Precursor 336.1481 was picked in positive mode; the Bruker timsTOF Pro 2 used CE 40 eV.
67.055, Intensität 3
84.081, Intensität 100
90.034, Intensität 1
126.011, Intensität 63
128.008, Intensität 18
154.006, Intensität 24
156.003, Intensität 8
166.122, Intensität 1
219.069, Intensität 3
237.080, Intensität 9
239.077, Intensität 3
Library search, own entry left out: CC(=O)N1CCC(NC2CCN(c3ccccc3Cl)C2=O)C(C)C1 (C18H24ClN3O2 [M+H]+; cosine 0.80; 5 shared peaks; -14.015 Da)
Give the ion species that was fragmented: [M+H]+
Which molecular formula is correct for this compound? C17H22ClN3O2
Deduced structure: O=C(Cc1ccc(Cl)cn1)NC1(C(=O)NCC2CC2)CCCC1
Identified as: 1-[2-(5-chloropyridin-2-yl)acetamido]-N-(cyclopropylmethyl)cyclopentane-1-carboxamide
